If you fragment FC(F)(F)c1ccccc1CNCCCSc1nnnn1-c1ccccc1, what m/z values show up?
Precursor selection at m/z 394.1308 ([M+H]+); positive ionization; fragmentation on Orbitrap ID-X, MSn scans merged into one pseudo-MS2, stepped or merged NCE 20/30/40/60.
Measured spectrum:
60.998:57 83.029:81 88.021:220 89.029:843 109.045:374 127.035:71 140.043:94 159.041:490 168.062:92 171.007:51 172.015:50 188.068:71 200.034:192 228.065:109 248.072:999 394.130:82
